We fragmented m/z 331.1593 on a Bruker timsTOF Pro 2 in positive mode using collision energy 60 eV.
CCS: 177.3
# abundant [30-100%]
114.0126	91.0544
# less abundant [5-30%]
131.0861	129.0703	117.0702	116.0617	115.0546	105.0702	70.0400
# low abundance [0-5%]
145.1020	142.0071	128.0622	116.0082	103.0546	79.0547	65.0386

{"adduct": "[M+H]+", "formula": "C17H22N4OS", "smiles": "CCC(c1ccccc1)C1CCCN1C(=O)CSc1nnc[nH]1"}
